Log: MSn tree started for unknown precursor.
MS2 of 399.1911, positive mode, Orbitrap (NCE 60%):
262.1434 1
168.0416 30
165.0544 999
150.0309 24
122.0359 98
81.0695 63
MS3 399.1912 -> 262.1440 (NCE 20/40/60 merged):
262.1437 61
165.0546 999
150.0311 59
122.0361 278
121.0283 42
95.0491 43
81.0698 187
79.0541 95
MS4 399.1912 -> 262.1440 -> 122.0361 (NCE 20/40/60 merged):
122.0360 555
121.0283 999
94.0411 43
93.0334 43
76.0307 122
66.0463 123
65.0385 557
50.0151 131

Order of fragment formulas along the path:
C22H27N2O5+ -(C7H7NO2)-> C15H20NO3+ -(C8H14NO)-> C7H6O2+
Ionized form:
[M+H]+
Formula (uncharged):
C22H26N2O5
Compound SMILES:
COc1cccc(C(=O)NC2CCCC(OC(=O)Nc3ccccc3)C2)c1OC
